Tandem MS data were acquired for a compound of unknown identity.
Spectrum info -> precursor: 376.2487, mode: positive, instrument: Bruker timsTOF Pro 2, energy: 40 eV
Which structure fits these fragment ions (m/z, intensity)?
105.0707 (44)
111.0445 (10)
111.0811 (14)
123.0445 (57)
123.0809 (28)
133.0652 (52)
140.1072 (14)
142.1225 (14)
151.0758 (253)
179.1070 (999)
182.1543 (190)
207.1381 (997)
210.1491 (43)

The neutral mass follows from [M+H]+ as 376.2487 - 1.0073 = 375.2414 Da.
Of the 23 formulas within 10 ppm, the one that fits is C22H33NO4 (+1.2 ppm, RDBE 7).
Fragment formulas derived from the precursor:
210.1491 C12H20NO2+, loss of C10H14O2
207.1381 C13H19O2+, loss of C9H15NO2
182.1543 C11H20NO+, loss of C11H14O3
179.1070 C11H15O2+, loss of C11H19NO2
151.0758 C9H11O2+, loss of C13H23NO2
133.0652 C9H9O+, loss of C13H25NO3
123.0445 C7H7O2+, loss of C15H27NO2
105.0707 C8H9+, loss of C14H25NO4
These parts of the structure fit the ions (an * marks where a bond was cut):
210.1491 *C(C)(C)C(=O)N1CCC2(CCCOC2)C1
207.1381 *C(C)(C)c1ccc(OCC)c(OCC)c1
These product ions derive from CCOc1ccc(C(C)(C)C(=O)N2CCC3(CCCOC3)C2)cc1OCC, molecular formula C22H33NO4.
